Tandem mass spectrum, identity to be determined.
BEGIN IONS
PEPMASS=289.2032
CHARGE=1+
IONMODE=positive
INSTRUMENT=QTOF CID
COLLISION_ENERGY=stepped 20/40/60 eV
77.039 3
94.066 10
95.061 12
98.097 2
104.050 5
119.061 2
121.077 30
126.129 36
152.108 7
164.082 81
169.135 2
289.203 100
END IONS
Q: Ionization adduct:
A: [M+H]+
Q: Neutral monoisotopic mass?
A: 288.1950
Q: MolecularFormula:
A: C16H24N4O
Q: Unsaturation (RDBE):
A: 7
Q: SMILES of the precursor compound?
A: O=C(NC1CCc2[nH]cnc2C1)N1CCC2(CCC2)CC1
